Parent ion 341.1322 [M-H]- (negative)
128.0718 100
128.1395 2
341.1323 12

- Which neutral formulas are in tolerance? C16H20F2N2O4 (+1.1 ppm), C12H19FN8OS (+2.4 ppm), C16H23ClF4O (+6.2 ppm), C11H23FN4O5S (+6.3 ppm), C16H20F6O (-6.9 ppm); 64 CHNOPSFCl formulas within 10 ppm
- Assigned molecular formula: C16H20F2N2O4
- Report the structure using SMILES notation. CC(NC(=O)N1CCCC(C(=O)O)C1)c1cccc(OC(F)F)c1
- Instrument: Bruker timsTOF Pro 2
- Which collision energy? 20 eV
- CCS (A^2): 172.7
